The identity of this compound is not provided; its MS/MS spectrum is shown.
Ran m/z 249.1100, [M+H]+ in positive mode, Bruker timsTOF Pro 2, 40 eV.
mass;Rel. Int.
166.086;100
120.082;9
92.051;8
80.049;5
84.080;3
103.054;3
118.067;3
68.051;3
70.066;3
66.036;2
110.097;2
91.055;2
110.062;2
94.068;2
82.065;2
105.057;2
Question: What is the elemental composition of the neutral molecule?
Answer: C10H12N6O2
Question: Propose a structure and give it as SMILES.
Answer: O=C(O)C1CCCN(c2ccc3nnnn3n2)C1
